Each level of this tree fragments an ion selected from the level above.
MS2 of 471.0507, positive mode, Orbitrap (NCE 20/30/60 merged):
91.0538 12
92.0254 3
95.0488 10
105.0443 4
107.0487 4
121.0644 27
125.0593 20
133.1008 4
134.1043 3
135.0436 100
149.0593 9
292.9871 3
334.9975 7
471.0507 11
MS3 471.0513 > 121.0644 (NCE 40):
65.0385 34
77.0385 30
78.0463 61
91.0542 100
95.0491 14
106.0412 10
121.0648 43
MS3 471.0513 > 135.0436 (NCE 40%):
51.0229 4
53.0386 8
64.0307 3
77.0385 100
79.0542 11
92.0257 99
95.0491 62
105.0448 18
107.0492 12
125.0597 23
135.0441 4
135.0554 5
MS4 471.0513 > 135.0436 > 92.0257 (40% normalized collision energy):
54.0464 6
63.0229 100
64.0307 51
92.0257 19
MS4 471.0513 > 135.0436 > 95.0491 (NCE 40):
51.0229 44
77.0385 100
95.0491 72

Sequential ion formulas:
C22H19N2O4S3+ -(C14H10N2O3S3)-> C8H9O+
C22H19N2O4S3+ -(C14H12N2O2S3)-> C8H7O2+ -(C2H3O)-> C6H4O+
C22H19N2O4S3+ -(C14H12N2O2S3)-> C8H7O2+ -(C2O)-> C6H7O+
adduct: [M+H]+
formula: C22H18N2O4S3
name: 3,5-bis{[2-(3-methoxyphenyl)-2-oxoethyl]sulfanyl}-4-isothiazolecarbonitrile
smiles: COc1cccc(C(=O)CSc2nsc(SCC(=O)c3cccc(OC)c3)c2C#N)c1
